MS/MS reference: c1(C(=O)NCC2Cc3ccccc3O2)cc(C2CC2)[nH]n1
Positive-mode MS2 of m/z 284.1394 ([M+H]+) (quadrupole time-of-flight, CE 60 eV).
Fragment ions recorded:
large (>30%) at m/z 77.040 [C6H5+] 135.056 [C7H7N2O+].
medium (5-30%) at m/z 79.055 [C6H7+] 80.050 103.055 [C8H7+] 105.071 [C8H9+] 107.050 [C7H7O+] 115.055 [C9H7+].
small (<5%) at m/z 79.018 89.039 [C7H5+] 133.066 [C9H9O+].
